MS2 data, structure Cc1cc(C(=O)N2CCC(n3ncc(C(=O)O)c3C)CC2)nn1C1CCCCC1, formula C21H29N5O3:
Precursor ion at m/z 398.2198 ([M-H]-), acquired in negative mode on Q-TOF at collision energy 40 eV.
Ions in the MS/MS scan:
peak_mz: 272.1514; 81.0458; 190.0986; 161.1064; 354.2258; 135.0898; 398.2179; 133.0749; 189.0997; 272.1845
Int.: 100; 45; 33; 7; 6; 4; 3; 3; 3; 3
ann: C14H18N5O-; C4H5N2-; C10H12N3O-; -; -; -; C21H28N5O3-; -; -; -
CCS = 283.3
